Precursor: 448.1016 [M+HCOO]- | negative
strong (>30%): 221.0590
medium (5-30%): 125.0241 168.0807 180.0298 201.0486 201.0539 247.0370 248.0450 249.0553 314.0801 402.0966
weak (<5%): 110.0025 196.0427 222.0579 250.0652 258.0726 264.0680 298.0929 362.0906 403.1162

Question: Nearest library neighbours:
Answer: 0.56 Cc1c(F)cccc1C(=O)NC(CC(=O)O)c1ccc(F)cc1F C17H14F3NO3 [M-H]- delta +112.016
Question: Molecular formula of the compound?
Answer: C21H16F3NO4
Question: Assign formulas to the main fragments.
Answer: 402.0966 C21H15F3NO4-, 221.0590 C13H8F3-, 168.0807 C12H10N-
Question: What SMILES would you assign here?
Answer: COC(=O)c1ccc(CNC(=O)c2ccccc2-c2ccc(C(F)(F)F)cc2)o1
Question: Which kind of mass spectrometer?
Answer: Bruker timsTOF Pro 2
Question: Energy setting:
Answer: 40 eV
Question: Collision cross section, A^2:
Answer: 202.4
